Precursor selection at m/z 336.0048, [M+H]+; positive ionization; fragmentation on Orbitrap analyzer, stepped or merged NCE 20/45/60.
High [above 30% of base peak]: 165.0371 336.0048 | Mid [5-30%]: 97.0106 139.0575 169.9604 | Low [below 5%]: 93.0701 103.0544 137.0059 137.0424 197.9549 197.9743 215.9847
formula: C15H14BrNOS
fragments: 165.0371 C9H9OS+, 139.0575 C8H11S+, 97.0106 C5H5S+
smiles: O=C(Nc1ccc(Br)cc1)c1cc2c(s1)CCCC2
